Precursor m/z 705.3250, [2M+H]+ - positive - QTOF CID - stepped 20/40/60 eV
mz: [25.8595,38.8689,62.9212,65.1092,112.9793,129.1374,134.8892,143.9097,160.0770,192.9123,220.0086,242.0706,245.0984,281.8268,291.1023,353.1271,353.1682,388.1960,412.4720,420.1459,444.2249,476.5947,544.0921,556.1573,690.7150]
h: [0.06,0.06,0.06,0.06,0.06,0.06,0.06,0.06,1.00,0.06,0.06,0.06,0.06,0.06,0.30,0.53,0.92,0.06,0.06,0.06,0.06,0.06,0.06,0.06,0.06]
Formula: C21H21FN2O2
Smiles: COc1ccc2[nH]cc(CC(=O)NCC3(c4cccc(F)c4)CC3)c2c1
